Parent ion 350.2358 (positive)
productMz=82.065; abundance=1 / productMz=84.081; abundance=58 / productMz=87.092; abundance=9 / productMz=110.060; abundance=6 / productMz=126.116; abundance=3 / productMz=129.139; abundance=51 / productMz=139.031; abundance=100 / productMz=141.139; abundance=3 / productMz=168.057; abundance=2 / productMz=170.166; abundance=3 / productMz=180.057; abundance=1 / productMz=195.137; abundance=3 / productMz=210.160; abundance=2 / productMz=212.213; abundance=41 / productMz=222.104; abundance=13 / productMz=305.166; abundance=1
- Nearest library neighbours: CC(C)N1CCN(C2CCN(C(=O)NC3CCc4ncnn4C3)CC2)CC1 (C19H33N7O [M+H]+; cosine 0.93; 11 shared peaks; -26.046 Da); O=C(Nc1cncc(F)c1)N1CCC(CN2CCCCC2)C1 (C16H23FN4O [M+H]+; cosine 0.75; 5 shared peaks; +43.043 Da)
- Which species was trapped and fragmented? [M+H]+
- Candidate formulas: C18H28FN5O (+2.1 ppm), C19H37Cl2N (-5.1 ppm), C15H32FN5OS (-7.5 ppm); 17 CHNOPSFCl formulas within 10 ppm
- Which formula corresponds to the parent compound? C18H28FN5O
- Identify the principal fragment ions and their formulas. 139.031 C6H4FN2O+; 129.139 C7H17N2+; 84.081 C5H10N+
- Which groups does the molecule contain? tertiary amine; urea; pyridine; piperidine; piperazine; aryl fluoride
- Elucidated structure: CC(C)N1CCN(C2CCN(C(=O)Nc3ccncc3F)CC2)CC1
- MS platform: Bruker timsTOF Pro 2
- CE: 40 eV
- Collision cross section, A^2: 174.1
